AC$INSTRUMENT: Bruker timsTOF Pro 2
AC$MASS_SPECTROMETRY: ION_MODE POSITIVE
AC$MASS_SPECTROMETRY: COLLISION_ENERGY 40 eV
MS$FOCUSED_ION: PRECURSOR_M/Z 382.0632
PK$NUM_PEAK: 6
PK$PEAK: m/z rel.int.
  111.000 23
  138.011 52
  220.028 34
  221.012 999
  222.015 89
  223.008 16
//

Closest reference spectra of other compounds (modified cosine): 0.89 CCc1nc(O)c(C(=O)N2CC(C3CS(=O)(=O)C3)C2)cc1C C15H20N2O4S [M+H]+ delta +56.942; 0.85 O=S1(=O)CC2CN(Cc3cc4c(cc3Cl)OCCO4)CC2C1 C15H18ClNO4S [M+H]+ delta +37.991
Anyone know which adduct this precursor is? [M+H]+
Composition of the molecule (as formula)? C16H16ClN3O4S
Molecular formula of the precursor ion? C16H17ClN3O4S+
What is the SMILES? O=C(c1nn(-c2cccc(Cl)c2)cc1O)N1CC(C2CS(=O)(=O)C2)C1
